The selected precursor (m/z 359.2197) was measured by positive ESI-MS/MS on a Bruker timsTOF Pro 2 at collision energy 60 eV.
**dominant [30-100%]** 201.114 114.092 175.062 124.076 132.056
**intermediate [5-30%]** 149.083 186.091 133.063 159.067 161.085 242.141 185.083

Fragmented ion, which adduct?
[M+H]+
Uncharged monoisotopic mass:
358.2117
Determine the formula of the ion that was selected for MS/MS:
C18H27N6O2+
Main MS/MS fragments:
201.114 C11H13N4+; 175.062 C8H7N4O+; 114.092 C6H12NO+
Deduce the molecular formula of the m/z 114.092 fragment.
C6H12NO+
Neutral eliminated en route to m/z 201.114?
C7H14N2O2
Elemental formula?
C18H26N6O2
Unsaturation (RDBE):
9
Can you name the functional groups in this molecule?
lactam; tertiary amine; aniline nitrogen; pyridine; morpholine; pyrazole
Propose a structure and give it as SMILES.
Cn1ncc2c(NC3CCCN(CCN4CCOCC4)C3=O)ccnc21
